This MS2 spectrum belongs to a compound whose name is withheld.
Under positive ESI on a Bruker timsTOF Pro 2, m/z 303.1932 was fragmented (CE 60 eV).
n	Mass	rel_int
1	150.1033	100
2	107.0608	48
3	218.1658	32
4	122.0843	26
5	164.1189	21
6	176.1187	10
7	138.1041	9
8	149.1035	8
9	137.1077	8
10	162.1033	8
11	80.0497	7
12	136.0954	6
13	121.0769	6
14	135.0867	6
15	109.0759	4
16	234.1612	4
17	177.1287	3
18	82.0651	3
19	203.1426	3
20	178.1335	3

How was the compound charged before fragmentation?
[M+H]+
Which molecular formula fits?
C15H22N6O
Output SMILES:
CCc1cc(N2CCCC(O)(Cn3ccnn3)C2)nc(C)n1
